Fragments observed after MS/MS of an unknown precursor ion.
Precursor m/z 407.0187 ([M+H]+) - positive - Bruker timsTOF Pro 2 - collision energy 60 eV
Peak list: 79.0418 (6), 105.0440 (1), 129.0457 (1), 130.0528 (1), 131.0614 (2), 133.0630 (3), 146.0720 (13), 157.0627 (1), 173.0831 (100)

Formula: C16H15BrN4O2S
Smiles: Cc1cc(S(=O)(=O)Nc2cc(-c3ccncc3)nn2C)ccc1Br
